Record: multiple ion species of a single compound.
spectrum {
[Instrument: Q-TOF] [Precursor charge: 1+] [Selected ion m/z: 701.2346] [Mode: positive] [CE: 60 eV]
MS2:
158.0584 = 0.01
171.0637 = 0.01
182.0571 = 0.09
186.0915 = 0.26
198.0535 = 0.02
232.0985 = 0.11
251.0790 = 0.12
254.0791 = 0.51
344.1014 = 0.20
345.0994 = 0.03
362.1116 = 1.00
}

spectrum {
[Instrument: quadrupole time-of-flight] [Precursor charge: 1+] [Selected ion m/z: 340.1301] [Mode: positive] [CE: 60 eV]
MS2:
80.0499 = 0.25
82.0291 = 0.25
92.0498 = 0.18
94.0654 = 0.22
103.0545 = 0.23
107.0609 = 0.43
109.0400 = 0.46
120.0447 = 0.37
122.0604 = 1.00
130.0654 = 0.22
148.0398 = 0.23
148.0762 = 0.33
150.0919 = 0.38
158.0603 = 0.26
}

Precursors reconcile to 339.1227 from 701.2346 as [2M+Na]+; 339.1228 from 340.1301 as [M+H]+.
FORMULA	C18H17N3O4
FRAGMENTS	from the [M+H]+ precursor, 150.0919 C9H12NO+; 122.0604 C7H8NO+; 120.0447 C7H6NO+; 109.0400 C5H5N2O+; 107.0609 C6H7N2+
SMILES	O=C(CCc1nc(-c2ccoc2)no1)N1CCCc2cccc(O)c21
